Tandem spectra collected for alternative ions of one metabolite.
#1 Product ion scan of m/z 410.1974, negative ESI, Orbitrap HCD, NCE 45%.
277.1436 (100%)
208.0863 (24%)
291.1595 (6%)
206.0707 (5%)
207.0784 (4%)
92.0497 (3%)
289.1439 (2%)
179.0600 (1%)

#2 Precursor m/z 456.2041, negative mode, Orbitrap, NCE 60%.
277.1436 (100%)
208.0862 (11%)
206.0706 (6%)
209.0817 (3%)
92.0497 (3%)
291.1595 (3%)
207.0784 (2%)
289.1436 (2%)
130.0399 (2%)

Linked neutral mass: 411.2047 from 410.1974 as [M-H]-, 411.2059 from 456.2041 as [M+HCOO]-
1. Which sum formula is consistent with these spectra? C25H25N5O
2. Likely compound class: Pyrroles / Substituted pyrroles
3. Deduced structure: O=C(Cn1cc(-c2ccccc2)c2ncnc(N3CCCCC3)c21)Nc1ccccc1
4. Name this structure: N-PHENYL-2-[7-PHENYL-4-(PIPERIDIN-1-YL)-5H-PYRROLO[3,2-D]PYRIMIDIN-5-YL]ACETAMIDE
